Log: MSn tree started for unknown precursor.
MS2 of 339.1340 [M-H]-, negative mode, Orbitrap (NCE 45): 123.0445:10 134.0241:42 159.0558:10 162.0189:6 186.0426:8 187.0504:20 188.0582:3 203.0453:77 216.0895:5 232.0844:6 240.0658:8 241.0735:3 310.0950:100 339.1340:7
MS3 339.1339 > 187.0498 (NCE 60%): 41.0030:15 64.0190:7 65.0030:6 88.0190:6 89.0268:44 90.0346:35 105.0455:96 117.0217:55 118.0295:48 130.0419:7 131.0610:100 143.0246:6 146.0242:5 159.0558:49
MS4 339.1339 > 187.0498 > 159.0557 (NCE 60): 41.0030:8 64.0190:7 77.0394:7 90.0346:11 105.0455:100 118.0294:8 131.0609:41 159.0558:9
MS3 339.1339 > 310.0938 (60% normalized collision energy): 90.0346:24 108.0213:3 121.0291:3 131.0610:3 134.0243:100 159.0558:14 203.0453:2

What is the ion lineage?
C19H19N2O4- -(C2H5)-> C17H14N2O4-
FORMULA: C19H20N2O4
SMILES: c1(-c2n[nH]c(C)c2Oc2cccc(OC)c2)ccc(OCC)cc1O
